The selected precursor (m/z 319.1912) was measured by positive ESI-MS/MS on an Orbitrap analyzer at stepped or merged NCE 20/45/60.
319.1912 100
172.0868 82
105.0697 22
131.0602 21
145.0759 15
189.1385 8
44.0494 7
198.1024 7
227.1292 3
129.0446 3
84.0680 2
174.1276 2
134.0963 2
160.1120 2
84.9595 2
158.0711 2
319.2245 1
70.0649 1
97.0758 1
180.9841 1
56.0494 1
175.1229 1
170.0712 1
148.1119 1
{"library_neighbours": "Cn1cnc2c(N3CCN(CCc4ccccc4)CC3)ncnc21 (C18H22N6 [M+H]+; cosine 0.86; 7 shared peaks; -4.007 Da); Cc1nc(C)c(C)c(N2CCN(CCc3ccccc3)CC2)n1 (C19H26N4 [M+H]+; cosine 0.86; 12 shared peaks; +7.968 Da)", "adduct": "[M+H]+", "neutral_mass": "318.1844", "formula": "C20H22N4", "precursor_ion": "C20H23N4+", "fragments": "189.1385 C12H17N2+; 172.0868 C10H10N3+; 131.0602 C8H7N2+; 105.0697 C8H9+; 44.0494 C2H6N+", "rdbe": "12", "smiles": "c1ccc(CCN2CCN(c3ncnc4ccccc34)CC2)cc1"}
